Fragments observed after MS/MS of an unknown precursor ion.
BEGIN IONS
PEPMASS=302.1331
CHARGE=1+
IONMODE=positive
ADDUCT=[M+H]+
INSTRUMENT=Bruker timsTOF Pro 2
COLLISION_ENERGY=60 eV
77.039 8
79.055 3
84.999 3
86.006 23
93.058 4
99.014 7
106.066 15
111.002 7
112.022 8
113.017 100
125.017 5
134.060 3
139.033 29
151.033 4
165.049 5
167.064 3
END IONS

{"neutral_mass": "301.1249", "precursor_ion": "C16H20N3OS+", "fragments": "139.033 C6H7N2S+, 113.017 C4H5N2S+, 112.022 C5H6NS+, 106.066 C7H8N+, 86.006 C3H4NS+", "diagnostic_ions": "77.039 = phenyl", "formula": "C16H19N3OS", "rdbe": "9", "groups": "amide; aniline nitrogen; benzene ring; piperidine; thiazole", "smiles": "CN(C(=O)C1CCN(c2nccs2)CC1)c1ccccc1"}
